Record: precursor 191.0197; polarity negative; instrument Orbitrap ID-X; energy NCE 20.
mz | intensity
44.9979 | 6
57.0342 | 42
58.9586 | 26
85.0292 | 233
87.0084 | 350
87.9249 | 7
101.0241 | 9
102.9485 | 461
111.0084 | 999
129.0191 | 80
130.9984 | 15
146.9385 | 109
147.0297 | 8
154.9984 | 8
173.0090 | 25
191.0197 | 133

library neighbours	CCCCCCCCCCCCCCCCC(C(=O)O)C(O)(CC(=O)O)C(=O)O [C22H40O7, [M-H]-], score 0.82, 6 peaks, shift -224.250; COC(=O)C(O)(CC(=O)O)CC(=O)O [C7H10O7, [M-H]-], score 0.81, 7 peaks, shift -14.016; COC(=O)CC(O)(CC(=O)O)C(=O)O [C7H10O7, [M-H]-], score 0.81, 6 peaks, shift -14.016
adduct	[M-H]-
candidate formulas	C6H8O7 (-0.1 ppm), C7H7ClF2N2 (+2.1 ppm), C7H12O2S2 (-4.7 ppm)
formula	C6H8O7
fragments	111.0084 C5H3O3-; 87.0084 C3H3O3-; 85.0292 C4H5O2-
rdbe	3
